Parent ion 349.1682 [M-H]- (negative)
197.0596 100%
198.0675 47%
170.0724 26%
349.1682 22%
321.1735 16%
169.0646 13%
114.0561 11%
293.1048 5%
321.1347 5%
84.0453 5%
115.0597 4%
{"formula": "C20H22N4O2", "fragments": "321.1735 C19H21N4O-, 293.1048 C16H13N4O2-, 198.0675 C11H8N3O-, 170.0724 C10H8N3-, 169.0646 C10H7N3-, 84.0453 C4H6NO-", "neutral_losses": "CO (carbon monoxide) to 321.1735", "rdbe": "12", "smiles": "O=C(CC1CC2CCC(C1)N2)Nc1ccc2nc(-c3ccco3)[nH]c2c1", "instrument": "Orbitrap ID-X", "collision_energy": "NCE 60"}
